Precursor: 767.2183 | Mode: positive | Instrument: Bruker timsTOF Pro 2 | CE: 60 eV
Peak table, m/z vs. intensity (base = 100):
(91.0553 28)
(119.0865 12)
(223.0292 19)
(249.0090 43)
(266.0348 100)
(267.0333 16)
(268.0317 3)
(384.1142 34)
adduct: [2M+H]+
formula: C18H17N5O3S
fragments: 119.0865 C9H11+; 91.0553 C7H7+
smiles: c1(C(=O)NCC(C)c2ccccc2)nc2n(n1)-c1ccccc1S(=O)(=O)N2
